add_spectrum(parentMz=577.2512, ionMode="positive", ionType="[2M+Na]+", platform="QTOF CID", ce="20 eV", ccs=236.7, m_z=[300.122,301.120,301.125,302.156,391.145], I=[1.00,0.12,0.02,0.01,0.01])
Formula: C15H19NO4
